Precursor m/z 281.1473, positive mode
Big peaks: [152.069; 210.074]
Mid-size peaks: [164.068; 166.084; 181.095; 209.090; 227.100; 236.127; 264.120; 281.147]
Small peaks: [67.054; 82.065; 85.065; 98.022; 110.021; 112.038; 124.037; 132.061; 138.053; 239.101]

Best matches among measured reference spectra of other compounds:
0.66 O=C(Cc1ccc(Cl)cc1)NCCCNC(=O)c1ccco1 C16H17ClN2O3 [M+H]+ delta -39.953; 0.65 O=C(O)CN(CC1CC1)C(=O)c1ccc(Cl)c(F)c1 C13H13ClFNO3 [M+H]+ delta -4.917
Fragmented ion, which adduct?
[M+H]+
Neutral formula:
C12H19F3N2O2
Groups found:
amide; primary amine; piperidine; trifluoromethyl
Structure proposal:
NC1CCC(C(F)(F)F)N(C(=O)COCC2CC2)C1
Instrument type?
Bruker timsTOF Pro 2
Collision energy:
20/40/60 eV combined
Collision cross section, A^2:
157.0
